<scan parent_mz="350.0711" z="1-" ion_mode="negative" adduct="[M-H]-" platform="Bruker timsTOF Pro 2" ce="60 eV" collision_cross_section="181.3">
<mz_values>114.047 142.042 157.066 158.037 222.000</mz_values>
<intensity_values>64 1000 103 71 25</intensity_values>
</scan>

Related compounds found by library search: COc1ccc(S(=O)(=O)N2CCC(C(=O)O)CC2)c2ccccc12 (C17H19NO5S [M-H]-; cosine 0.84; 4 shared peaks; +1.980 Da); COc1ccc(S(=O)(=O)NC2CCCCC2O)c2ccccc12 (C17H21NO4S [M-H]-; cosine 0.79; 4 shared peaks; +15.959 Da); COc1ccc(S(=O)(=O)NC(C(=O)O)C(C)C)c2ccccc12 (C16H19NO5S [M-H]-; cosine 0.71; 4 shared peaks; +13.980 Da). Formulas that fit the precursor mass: C16H17NO6S (+2.0 ppm), C17H10F5N3 (-3.2 ppm), C13H22Cl2F3NS (-5.2 ppm); 105 CHNOPSFCl formulas within 10 ppm. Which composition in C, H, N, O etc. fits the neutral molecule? C16H17NO6S. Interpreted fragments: 157.066 C11H9O-; 142.042 C10H6O-; 114.047 C9H6-. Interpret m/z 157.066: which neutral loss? C5H7NO5S. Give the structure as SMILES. COc1ccc(S(=O)(=O)N2CCOCC2C(=O)O)c2ccccc12.
